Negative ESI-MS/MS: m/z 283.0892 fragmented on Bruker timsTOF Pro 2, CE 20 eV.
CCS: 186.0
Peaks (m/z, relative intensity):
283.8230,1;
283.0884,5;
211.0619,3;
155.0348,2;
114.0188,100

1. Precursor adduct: [M-H]-
2. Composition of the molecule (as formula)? C13H14F2N2O3
3. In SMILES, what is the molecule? O=C(O)CCNC(=O)N1CCc2c(F)cc(F)cc2C1
4. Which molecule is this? 3-[(5,7-difluoro-1,2,3,4-tetrahydroisoquinoline-2-carbonyl)amino]propanoic acid
